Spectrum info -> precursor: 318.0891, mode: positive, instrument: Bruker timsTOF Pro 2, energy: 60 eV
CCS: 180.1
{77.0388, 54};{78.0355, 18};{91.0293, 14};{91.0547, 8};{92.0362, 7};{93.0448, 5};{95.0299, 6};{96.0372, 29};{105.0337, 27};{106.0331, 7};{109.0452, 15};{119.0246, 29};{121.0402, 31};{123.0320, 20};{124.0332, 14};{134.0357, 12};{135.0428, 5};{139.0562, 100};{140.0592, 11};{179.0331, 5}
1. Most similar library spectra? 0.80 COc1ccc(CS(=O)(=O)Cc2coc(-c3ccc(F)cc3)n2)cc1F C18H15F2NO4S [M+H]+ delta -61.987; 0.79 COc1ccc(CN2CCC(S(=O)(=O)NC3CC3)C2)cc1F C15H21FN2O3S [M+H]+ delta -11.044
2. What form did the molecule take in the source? [M+H]+
3. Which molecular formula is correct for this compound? C15H12FN3O4
4. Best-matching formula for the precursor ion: C15H13FN3O4+
5. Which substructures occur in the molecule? ester; methoxy; benzene ring; pyridine; aryl fluoride
6. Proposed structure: COc1ccc(COC(=O)c2ccc3n[nH]c(=O)n3c2)cc1F
